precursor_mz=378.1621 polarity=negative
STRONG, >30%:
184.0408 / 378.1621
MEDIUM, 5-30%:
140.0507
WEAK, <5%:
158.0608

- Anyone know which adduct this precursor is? [M-H]-
- If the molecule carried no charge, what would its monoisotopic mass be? 379.1696
- Best-fit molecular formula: C22H22FN3O2
- Assign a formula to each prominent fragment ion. 184.0408 C11H6NO2-, 158.0608 C10H8NO-, 140.0507 C10H6N-
- What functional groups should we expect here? amide; aniline nitrogen; benzene ring; pyridine; aryl fluoride
- Deduced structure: O=C(Cc1cc2ccccc2c(=O)[nH]1)N1CCCN(c2ccccc2F)CC1
- Which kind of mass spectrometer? Bruker timsTOF Pro 2
- Energy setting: 20/40/60 eV combined
- CCS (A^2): 188.2
